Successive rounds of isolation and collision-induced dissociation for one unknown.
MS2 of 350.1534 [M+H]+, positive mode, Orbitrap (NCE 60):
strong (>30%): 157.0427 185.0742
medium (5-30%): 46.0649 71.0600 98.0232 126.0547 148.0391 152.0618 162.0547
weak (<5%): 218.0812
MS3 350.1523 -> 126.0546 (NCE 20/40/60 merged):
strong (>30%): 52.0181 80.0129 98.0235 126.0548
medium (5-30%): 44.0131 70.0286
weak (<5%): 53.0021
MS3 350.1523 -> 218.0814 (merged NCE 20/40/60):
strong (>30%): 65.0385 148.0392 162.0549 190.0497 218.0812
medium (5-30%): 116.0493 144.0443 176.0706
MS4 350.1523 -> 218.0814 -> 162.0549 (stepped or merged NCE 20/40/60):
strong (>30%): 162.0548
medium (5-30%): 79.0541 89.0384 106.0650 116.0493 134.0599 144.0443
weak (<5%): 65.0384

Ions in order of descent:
C17H24N3O3S+ -(C11H16N2OS)-> C6H8NO2+
C17H24N3O3S+ -(C5H12N2S)-> C12H12NO3+ -(C3H4O)-> C9H8NO2+
FORMULA	C17H23N3O3S
SMILES	CCN=C1SC(C(=O)Nc2cccc(OCC)c2)CC(=O)N1CC
